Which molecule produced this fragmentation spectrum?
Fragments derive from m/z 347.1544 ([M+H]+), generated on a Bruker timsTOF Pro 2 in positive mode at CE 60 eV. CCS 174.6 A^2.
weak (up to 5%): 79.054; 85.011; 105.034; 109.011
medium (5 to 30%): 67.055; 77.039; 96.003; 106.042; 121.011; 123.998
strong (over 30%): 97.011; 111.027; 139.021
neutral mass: 346.1463
formula: C17H22N4O2S
smiles: O(C)c1ccnc(N2CCCN(C(=O)c3sccc3CC)CC2)n1
